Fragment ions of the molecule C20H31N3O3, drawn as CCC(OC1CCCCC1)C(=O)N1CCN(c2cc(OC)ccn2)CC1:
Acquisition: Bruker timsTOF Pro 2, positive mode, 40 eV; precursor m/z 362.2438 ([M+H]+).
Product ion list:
LARGE (over 30%): m/z 151.087 [C8H11N2O+]; 194.129 [C10H16N3O+]
MEDIUM (5 to 30%): m/z 83.086 [C6H11+]; 125.072 [C6H9N2O+]; 130.087 [C6H12NO2+]; 177.103 [C10H13N2O+]; 220.109 [C11H14N3O2+]; 280.166 [C14H22N3O3+]
SMALL (up to 5%): m/z 112.076 [C6H10NO+]; 192.114 [C10H14N3O+]; 204.114 [C11H14N3O+]
